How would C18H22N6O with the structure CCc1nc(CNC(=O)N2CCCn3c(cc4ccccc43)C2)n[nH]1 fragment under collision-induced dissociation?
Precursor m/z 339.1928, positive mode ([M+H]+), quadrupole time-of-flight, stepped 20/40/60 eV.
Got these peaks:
110.072 / 180; 128.052 / 35; 143.073 / 60; 144.082 / 999; 153.078 / 277; 170.097 / 79; 187.124 / 291; 213.103 / 272; 339.193 / 201
CCS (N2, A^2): 176.6
